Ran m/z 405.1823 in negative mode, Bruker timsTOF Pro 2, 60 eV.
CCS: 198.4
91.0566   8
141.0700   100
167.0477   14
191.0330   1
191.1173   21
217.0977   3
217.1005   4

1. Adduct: [M+HCOO]-
2. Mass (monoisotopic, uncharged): 360.1838
3. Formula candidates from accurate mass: C23H24N2O2 (+0.9 ppm), C10H23F3N8O3 (-1.2 ppm), C20H28ClF3 (+2.6 ppm), C13H30F2N4OS2 (+3.3 ppm), C21H29O3P (-3.7 ppm); 57 CHNOPSFCl formulas within 10 ppm
4. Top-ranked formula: C23H24N2O2
5. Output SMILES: O=C(CNC(=O)Cc1cccc2ccccc12)NCCCc1ccccc1
